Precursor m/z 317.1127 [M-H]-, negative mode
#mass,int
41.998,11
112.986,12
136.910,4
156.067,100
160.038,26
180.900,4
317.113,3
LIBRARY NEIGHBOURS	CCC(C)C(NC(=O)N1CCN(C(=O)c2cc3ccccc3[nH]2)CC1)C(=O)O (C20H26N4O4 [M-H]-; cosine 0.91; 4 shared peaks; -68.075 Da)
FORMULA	C14H17F3N2O3
GROUPS	alcohol; urea; benzene ring; trifluoromethyl
SMILES	O=C(NCC1(O)CCOCC1)Nc1ccccc1C(F)(F)F
INSTRUMENT	Orbitrap ID-X
COLLISION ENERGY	20% (normalized)
